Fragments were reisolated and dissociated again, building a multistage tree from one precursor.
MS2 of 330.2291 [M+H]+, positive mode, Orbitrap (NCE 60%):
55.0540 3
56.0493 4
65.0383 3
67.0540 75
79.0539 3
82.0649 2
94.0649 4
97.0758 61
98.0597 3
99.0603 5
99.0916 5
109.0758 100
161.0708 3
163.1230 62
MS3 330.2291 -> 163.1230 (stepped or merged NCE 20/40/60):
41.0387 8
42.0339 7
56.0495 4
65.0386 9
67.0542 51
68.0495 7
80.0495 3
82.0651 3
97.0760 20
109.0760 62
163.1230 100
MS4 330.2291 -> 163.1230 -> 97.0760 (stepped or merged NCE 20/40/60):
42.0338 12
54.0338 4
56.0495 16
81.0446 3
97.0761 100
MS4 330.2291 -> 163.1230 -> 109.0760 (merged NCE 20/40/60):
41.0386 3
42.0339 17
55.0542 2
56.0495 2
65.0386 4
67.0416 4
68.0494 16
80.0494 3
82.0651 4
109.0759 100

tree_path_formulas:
C18H28N5O+ -(C8H13N3O)-> C10H15N2+ -(C5H6)-> C5H9N2+
C18H28N5O+ -(C8H13N3O)-> C10H15N2+ -(C4H6)-> C6H9N2+
Formula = C18H27N5O
Smiles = Cc1noc(C2CCN(Cc3cn(C)nc3C3CCCC3)CC2)n1
